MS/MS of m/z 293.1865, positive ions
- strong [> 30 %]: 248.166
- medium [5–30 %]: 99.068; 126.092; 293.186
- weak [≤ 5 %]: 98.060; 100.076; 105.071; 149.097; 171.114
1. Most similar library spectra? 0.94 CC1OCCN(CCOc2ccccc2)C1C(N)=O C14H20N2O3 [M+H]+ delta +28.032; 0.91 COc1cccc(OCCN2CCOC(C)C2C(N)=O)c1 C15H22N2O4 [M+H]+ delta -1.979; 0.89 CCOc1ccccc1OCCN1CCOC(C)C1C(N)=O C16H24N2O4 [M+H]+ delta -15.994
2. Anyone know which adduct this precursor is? [M+H]+
3. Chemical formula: C16H24N2O3
4. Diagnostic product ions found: 100.076 = methylene-morpholinium
5. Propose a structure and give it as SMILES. Cc1ccc(C)c(OCCN2CCOC(C)C2C(N)=O)c1
6. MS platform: Bruker timsTOF Pro 2
7. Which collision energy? stepped 20/40/60 eV
8. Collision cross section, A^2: 170.7
